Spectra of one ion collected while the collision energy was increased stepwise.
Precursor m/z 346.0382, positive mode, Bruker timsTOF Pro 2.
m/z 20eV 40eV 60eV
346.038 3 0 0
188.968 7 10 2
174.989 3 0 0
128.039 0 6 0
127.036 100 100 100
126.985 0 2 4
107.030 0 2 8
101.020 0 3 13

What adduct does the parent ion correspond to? [M+H]+. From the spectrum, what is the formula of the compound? C14H13F2NO3S2. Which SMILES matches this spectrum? CN(Cc1ccc(F)c(F)c1)C(=O)c1sccc1S(C)(=O)=O.
